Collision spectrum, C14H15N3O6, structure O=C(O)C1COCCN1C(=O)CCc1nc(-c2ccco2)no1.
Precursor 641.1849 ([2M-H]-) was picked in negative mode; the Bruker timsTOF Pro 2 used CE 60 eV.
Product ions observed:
86.025 3 C3H4NO2-
96.045 10 C5H6NO-
128.071 3 C6H10NO2-
130.051 12 C5H8NO3-
146.061 3
183.078 3
189.067 7
207.041 100 C9H7N2O4-
276.099 8 C13H14N3O4-
320.089 5 C14H14N3O6-
CCS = 239.0
